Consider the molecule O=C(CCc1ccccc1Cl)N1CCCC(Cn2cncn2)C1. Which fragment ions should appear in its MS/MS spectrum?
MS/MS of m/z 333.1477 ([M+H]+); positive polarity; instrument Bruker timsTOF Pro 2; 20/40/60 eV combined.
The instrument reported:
strong (>30%): 333.148 167.130 139.032 98.097 264.116
medium (5-30%): 103.055 125.016
weak (<5%): 77.040
Collision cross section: 170.7
